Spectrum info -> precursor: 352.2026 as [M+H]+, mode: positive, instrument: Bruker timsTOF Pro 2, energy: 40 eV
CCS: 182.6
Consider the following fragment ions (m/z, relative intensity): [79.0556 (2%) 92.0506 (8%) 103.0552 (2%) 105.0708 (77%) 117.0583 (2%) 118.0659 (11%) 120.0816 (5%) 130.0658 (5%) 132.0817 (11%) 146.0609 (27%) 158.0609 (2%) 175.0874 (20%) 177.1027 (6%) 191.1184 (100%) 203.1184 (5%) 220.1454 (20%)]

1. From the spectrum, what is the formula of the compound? C21H25N3O2
2. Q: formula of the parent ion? C21H26N3O2+
3. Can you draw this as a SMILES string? CCN1C(=O)CC(CNC(=O)Cc2ccccc2C)C1c1cccnc1
